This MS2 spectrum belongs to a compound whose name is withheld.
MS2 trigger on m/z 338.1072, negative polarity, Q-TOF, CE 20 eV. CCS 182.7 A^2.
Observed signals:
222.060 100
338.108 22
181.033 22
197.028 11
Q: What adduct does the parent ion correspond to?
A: [M-H]-
Q: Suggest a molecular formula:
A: C16H21NO5S
Q: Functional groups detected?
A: carboxylic acid; sulfonamide; benzene ring; morpholine
Q: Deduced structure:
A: CC1(C)CN(S(=O)(=O)c2ccc(C3CC3)cc2)C(C(=O)O)CO1
